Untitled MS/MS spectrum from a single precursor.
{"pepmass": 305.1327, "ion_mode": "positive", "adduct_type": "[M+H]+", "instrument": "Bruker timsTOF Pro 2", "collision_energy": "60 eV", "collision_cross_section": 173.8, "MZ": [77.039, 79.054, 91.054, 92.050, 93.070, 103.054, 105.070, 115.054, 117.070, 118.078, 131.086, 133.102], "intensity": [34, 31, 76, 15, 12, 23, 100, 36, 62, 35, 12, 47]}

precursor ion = C16H21N2O2S+
diagnostic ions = 77.039 = phenyl
formula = C16H20N2O2S
rdbe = 8
groups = sulfonamide, benzene ring, pyridine
smiles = Cc1cc(S(=O)(=O)NCc2ccccn2)c(C)c(C)c1C
